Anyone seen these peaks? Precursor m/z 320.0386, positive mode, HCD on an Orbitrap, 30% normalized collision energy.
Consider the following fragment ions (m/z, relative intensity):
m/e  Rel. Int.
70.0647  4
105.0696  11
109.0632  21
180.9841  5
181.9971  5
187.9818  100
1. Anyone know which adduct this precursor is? [M+H]+
2. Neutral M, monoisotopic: 319.0320
3. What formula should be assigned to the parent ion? C14H15BrN3O+
4. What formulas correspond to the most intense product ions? 187.9818 C5H7BrN3+; 109.0632 C5H7N3+; 105.0696 C8H9+
5. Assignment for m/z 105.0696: C8H9+
6. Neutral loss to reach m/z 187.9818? C9H8O
7. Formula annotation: C14H14BrN3O
8. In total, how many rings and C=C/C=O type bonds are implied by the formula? 9
9. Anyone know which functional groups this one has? amide, benzene ring, pyrazole, aryl bromide
10. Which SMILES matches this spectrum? C(C(=O)N1CCn2ncc(Br)c21)c1ccccc1C
